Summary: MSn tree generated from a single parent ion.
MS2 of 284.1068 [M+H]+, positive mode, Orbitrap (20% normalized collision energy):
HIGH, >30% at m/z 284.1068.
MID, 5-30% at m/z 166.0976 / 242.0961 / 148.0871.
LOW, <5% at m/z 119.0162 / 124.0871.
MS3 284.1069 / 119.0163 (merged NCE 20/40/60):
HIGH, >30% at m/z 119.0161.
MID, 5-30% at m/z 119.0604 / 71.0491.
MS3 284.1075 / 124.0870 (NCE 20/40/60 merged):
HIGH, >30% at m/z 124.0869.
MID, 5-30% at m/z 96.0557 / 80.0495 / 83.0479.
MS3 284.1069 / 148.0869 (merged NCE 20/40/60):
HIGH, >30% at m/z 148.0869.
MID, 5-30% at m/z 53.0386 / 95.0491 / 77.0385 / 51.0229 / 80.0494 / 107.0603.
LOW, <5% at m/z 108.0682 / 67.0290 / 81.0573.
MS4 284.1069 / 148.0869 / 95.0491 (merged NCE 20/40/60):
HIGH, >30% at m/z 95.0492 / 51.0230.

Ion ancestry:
C12H18N3O3S+, minus C8H11N3O gives C4H7O2S+
C12H18N3O3S+, minus C6H8O3S gives C6H10N3+
C12H18N3O3S+, minus C4H8O3S gives C8H10N3+
What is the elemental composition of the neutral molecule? C12H17N3O3S. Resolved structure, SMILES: C1(n2nc(C3CC3)cc2NC(C)=O)CCS(=O)(=O)C1.
